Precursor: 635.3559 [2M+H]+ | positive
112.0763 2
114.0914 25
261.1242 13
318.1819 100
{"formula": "C17H23N3O3", "fragments": "318.1819 C17H24N3O3+, 261.1242 C14H17N2O3+, 114.0914 C6H12NO+", "rdbe": "8", "smiles": "CC1CN(CC(=O)Nc2cccc(C(=O)NC3CC3)c2)CCO1", "name": "N-cyclopropyl-3-[2-(2-methylmorpholin-4-yl)acetamido]benzamide", "instrument": "Bruker timsTOF Pro 2", "collision_energy": "40 eV", "ccs": "253.4"}
